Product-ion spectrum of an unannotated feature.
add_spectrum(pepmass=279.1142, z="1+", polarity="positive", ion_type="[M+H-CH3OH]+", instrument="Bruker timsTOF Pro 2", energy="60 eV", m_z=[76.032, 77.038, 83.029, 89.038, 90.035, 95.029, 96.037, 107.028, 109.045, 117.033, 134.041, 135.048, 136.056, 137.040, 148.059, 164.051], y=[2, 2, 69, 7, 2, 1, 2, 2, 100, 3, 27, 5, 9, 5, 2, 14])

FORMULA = C15H19FN2O4
GROUPS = ester; amide; methoxy; aniline nitrogen; benzene ring; morpholine; aryl fluoride
SMILES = COC(=O)c1cc(F)c(C)c(NCC(=O)N2CCOCC2)c1
